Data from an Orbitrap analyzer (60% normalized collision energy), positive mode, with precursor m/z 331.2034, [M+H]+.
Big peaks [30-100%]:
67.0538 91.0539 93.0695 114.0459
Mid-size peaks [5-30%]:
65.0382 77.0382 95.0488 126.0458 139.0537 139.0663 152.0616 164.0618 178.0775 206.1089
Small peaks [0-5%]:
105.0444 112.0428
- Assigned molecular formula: C17H23FN6
- Structure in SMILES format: c1ncnc(N2C3CCC2CC(n2cc(C(C)(C)C)nn2)C3)c1F
